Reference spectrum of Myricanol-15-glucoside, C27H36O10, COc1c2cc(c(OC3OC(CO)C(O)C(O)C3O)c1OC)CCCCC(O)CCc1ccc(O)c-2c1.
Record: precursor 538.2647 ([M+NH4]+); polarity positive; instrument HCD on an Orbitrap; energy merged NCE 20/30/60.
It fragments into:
83.0488;5 C5H7O+|137.0594;7|199.0753;8|211.0758;5|227.0706;5|239.0704;7|241.0860;12|253.0861;9|271.0967;16|309.1489;26 C20H21O3+|341.1750;100 C21H25O4+|359.1855;23 C21H27O5+
